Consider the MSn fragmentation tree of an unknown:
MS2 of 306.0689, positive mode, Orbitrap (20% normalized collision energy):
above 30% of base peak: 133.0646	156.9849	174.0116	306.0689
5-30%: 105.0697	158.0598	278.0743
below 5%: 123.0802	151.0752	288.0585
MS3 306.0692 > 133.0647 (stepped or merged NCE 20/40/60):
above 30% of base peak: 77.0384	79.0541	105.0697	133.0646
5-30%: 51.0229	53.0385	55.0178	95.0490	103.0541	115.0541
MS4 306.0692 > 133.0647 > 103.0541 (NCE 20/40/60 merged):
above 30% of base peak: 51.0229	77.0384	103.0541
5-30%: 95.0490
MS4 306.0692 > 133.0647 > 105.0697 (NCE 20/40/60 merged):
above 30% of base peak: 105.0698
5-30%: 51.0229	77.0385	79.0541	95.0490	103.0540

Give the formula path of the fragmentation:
C16H14ClFNO2+ -(C7H5ClFNO)-> C9H9O+ -(CH2O)-> C8H7+
C16H14ClFNO2+ -(C7H5ClFNO)-> C9H9O+ -(CO)-> C8H9+
adduct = [M+H-H2O]+
formula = C16H15ClFNO3
smiles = O=C(NCC1(O)CCCc2occc21)c1c(F)cccc1Cl
